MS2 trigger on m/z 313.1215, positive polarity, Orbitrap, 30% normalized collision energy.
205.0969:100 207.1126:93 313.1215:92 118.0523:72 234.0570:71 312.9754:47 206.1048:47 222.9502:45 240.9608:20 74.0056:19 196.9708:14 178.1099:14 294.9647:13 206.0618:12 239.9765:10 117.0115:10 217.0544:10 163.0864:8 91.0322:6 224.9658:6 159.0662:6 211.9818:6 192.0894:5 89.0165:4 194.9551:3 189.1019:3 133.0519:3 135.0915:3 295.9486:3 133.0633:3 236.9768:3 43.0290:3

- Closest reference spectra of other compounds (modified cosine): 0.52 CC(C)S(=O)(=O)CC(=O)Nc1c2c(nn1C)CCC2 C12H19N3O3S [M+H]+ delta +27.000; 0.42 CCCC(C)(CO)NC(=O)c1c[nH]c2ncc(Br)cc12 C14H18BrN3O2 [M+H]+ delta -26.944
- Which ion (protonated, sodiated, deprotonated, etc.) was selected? [M+H]+
- Possible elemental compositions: C14H20N2O4S (-0.5 ppm), C9H21ClN6O2S (+2.2 ppm), C11H18F2N2O6 (+3.0 ppm), C7H17F5N6S (-4.3 ppm), C16H21ClO4 (+4.4 ppm); 24 CHNOPSFCl formulas within 5 ppm
- From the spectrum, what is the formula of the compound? C14H20N2O4S
- Write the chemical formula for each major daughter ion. 207.1126 C11H15N2O2+, 205.0969 C11H13N2O2+, 118.0523 C7H6N2+
